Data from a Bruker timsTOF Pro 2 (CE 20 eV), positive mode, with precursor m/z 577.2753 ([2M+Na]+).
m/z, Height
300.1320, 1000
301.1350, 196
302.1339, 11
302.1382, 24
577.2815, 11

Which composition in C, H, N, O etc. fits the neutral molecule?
C14H19N3O3
Note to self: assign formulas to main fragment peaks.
300.1320 C14H19N3NaO3+
